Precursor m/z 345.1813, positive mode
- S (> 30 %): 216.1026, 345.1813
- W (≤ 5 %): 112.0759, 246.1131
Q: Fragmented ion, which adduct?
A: [M+H]+
Q: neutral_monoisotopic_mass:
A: 344.1736
Q: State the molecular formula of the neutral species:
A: C19H24N2O4
Q: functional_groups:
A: carboxylic acid; amide; lactam; benzene ring; piperidine
Q: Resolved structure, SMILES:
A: O=C(O)C1CCN(C(=O)c2ccc(CN3CCCCC3=O)cc2)CC1
Q: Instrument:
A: Bruker timsTOF Pro 2
Q: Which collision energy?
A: 20 eV
Q: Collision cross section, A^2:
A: 191.6
